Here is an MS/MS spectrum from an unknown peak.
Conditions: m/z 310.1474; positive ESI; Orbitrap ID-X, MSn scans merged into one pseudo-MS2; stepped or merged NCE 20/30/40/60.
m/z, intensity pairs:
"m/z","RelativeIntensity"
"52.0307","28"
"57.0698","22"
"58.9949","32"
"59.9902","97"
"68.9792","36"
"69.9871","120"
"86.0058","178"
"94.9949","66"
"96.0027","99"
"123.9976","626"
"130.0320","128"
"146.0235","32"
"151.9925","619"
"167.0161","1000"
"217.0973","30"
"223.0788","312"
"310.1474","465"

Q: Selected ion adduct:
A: [M+H]+
Q: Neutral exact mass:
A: 309.1399
Q: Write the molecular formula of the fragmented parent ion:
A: C16H24NO3S+
Q: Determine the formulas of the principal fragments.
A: 223.0788 C12H15O2S+; 167.0161 C8H7O2S+; 130.0320 C5H8NOS+; 96.0027 C5H4S+; 94.9949 C5H3S+; 86.0058 C3H4NS+; 69.9871 C3H2S+; 59.9902 CH2NS+
Q: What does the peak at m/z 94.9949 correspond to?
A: C5H3S+
Q: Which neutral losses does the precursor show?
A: C4H9NO (morpholine) to 223.0788
Q: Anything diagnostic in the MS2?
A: 57.0698 = butyl cation
Q: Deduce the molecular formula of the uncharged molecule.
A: C16H23NO3S
Q: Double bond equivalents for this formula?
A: 6
Q: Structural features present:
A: methoxy, benzene ring, morpholine
Q: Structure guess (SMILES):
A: CCCCOc1ccc(C(=S)N2CCOCC2)cc1OC
